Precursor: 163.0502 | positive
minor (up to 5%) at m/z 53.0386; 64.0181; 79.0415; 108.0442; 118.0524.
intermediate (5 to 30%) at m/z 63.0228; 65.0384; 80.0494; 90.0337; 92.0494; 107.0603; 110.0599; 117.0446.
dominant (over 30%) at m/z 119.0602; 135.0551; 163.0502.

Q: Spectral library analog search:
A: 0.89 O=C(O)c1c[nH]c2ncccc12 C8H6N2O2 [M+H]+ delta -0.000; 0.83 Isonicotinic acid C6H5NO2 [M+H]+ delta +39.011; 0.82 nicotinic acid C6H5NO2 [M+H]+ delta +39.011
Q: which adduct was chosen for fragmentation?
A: [M+H]+
Q: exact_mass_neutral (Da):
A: 162.0429
Q: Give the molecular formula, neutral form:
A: C8H6N2O2
Q: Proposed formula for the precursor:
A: C8H7N2O2+
Q: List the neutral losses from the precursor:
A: CO (carbon monoxide) to 135.0551, CO2 (carbon dioxide) to 119.0602, CH2O2 (formic acid (or H2O + CO)) to 117.0446
Q: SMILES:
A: O=C(O)c1cnc2[nH]ccc2c1
Q: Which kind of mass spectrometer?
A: Orbitrap ID-X, MSn scans merged into one pseudo-MS2
Q: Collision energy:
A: stepped or merged NCE 20/40/45/60
